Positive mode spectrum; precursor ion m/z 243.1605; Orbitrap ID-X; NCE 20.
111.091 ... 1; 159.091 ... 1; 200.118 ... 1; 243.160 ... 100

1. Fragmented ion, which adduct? [M+H]+
2. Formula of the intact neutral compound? C14H18N4
3. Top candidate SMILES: Cc1cc(N2CCNCC2)n(-c2ccccc2)n1
